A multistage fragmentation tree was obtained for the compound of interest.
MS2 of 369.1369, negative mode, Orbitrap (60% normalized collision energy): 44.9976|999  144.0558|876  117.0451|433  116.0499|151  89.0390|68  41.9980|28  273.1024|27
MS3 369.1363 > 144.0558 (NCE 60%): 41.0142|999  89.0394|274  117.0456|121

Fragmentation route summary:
C19H18FN4O3- -(C11H12FNO3)-> C8H6N3-
Q: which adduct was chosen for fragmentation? [M+HCOO]-
Formula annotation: C18H17FN4O
Q: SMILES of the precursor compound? Cc1cccc(C(=O)NCCn2cc(-c3ccccc3)nn2)c1F
